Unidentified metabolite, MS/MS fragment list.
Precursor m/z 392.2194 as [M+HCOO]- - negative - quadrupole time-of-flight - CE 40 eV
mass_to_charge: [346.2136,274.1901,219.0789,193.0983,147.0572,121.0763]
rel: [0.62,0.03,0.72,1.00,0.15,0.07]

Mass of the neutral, [M+HCOO]- basis: 392.2194 - 44.9982 = 347.2212 Da
formula_candidates=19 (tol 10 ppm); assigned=C19H29N3O3; error=+0.9 ppm; rdbe=7
Assigned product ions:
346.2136 C19H28N3O3-, loss of formic acid from the adduct (CH2O2)
274.1901 C16H24N3O-, loss of C4H6O4
219.0789 C11H11N2O3-, loss of C9H19NO2
193.0983 C10H13N2O2-, loss of C10H17NO3
147.0572 C8H7N2O-, loss of C12H23NO4
121.0763 C7H9N2-, loss of C13H21NO5
Here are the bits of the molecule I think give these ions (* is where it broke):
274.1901 *Nc1cccc(CNC(=O)NCC2CCC(C)CC2)c1
219.0789 *C(=O)NCc1cccc(NC(=O)COC)c1
193.0983 *NCc1cccc(NC(=O)COC)c1
121.0763 *NCc1cccc(N*)c1
These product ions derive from O(C)CC(=O)Nc1cccc(CNC(=O)NCC2CCC(C)CC2)c1, molecular formula C19H29N3O3.
